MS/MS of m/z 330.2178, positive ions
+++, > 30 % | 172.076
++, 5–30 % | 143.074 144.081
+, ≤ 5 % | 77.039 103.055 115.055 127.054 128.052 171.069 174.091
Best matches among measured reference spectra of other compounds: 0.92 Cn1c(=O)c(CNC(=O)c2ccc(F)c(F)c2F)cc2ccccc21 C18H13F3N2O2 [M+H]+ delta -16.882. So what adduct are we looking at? [M+H]+. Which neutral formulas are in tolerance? C10H29FN7O2P (+0.3 ppm), C19H27N3O2 (+0.6 ppm), C13H29F2N3O4 (-6.3 ppm), C15H23N9 (+8.8 ppm); 19 CHNOPSFCl formulas within 10 ppm. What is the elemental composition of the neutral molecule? C19H27N3O2. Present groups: phenol; alcohol; tertiary amine; benzene ring; pyridine; piperazine. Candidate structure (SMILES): CCC(O)CN1CCN(Cc2ccc(O)c3nc(C)ccc23)CC1. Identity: 5-{[4-(2-hydroxybutyl)piperazin-1-yl]methyl}-2-methylquinolin-8-ol. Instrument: Bruker timsTOF Pro 2. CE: 60 eV. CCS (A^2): 189.6.
